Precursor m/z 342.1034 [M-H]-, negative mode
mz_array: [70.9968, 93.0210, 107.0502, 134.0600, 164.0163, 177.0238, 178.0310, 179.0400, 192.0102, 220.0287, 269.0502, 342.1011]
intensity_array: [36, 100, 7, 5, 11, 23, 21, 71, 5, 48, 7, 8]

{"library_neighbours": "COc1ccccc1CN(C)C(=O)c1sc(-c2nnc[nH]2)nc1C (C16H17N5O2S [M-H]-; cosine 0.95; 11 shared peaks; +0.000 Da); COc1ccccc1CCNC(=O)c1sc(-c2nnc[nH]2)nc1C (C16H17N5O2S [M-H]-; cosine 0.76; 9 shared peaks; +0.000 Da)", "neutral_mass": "343.1103", "candidate_formulas": "C16H17N5O2S (+1.1 ppm), C13H18FN5O3S (-2.2 ppm), C11H21NO11 (-2.3 ppm), C21H14FN3O (-4.1 ppm), C11H15F2N9S (-9.5 ppm); 69 CHNOPSFCl formulas within 10 ppm", "formula": "C16H17N5O2S", "fragments": "220.0287 C8H6N5OS-; 177.0238 C7H5N4S-; 134.0600 C8H8NO-; 107.0502 C7H7O-", "groups": "amide; methoxy; benzene ring; thiazole", "smiles": "COc1cccc(CN(C)C(=O)c2sc(-c3nnc[nH]3)nc2C)c1", "instrument": "Bruker timsTOF Pro 2", "collision_energy": "40 eV", "ccs": "180.8"}
